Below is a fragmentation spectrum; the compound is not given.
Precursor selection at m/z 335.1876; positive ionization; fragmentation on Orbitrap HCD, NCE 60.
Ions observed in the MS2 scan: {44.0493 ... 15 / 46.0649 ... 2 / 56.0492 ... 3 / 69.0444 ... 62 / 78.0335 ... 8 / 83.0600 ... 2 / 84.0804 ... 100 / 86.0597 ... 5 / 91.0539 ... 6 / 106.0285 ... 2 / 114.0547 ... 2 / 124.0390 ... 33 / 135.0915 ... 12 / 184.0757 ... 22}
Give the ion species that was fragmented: [M+H]+
Which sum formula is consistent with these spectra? C20H22N4O
Structure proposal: [nH]1ccnc1C1CCCCN1C(=O)c1ccc(Cc2ccccc2)[nH]1
